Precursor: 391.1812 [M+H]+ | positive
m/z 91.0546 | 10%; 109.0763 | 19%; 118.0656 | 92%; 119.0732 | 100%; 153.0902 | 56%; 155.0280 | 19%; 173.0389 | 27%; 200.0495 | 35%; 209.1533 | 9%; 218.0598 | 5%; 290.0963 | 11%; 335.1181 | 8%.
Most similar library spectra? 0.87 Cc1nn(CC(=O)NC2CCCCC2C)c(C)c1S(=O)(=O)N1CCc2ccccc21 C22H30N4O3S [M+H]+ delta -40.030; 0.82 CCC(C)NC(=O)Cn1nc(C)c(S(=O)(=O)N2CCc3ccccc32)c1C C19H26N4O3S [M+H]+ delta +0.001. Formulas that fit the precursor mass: C20H32Cl2O3 (+2.8 ppm), C19H26N4O3S (+3.5 ppm), C18H29Cl2FN4 (-3.6 ppm), C20H27N2O4P (+7.9 ppm); 104 CHNOPSFCl formulas within 10 ppm. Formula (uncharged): C19H26N4O3S. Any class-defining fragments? 91.0546 = benzyl/tropylium. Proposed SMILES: Cc1nn(CC(=O)NC(C)(C)C)c(C)c1S(=O)(=O)N1CCc2ccccc21. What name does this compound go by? N-tert-butyl-2-[4-(2,3-dihydro-1H-indole-1-sulfonyl)-3,5-dimethyl-1H-pyrazol-1-yl]acetamide. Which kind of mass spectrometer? Bruker timsTOF Pro 2. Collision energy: 40 eV. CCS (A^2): 196.4.
